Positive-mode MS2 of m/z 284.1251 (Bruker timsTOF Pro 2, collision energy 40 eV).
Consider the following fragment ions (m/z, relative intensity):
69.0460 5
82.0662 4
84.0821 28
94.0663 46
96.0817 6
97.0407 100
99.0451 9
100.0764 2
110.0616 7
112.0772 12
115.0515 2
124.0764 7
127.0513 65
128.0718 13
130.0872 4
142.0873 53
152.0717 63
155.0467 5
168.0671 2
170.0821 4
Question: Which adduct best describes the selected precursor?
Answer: [M+H]+
Question: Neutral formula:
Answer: C12H17N3O5
Question: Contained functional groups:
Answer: carboxylic acid, amide, piperidine
Question: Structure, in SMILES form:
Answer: Cc1noc(COCC(=O)N2CCCC(C(=O)O)C2)n1
